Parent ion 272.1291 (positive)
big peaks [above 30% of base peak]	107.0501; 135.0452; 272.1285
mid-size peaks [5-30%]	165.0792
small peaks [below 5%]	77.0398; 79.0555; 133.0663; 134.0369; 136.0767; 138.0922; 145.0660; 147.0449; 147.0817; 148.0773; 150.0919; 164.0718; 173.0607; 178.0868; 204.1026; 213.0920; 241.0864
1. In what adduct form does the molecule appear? [M+H]+
2. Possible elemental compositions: C11H20F3NOS (+0.2 ppm), C9H17N7OS (+1.1 ppm), C7H19FN5O3P (+3.2 ppm), C16H17NO3 (+3.6 ppm), C11H18ClN5O (+6.8 ppm); 21 CHNOPSFCl formulas within 10 ppm
3. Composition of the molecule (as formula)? C16H17NO3
4. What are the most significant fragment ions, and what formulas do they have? 165.0792 C9H11NO2+; 135.0452 C8H7O2+; 107.0501 C7H7O+
5. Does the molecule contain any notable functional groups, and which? amide, phenol, benzene ring, furan
6. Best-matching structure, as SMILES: CN(Cc1cccc(O)c1)C(=O)C1CC1c1ccco1
7. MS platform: Bruker timsTOF Pro 2
8. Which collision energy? 20 eV
9. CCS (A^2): 164.1
